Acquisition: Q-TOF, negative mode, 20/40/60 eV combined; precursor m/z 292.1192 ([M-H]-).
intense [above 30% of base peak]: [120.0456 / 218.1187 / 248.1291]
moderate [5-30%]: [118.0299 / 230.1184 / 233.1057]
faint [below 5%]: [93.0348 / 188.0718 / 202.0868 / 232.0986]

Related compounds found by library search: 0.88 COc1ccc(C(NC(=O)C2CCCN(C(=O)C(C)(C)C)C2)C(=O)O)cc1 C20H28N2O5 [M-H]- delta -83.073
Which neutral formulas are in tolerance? C15H19NO5 (+0.5 ppm), C8H19N7O3S (-1.8 ppm), C10H19F4NO4 (+5.0 ppm), C13H24FNOS2 (-6.3 ppm), C14H20N3O2P (-9.7 ppm); 23 CHNOPSFCl formulas within 10 ppm
Which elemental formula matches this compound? C15H19NO5
Losses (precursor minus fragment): CO2 (carbon dioxide) to 248.1291
Tentative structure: COc1ccc(C(NC(=O)C2CCCOC2)C(=O)O)cc1
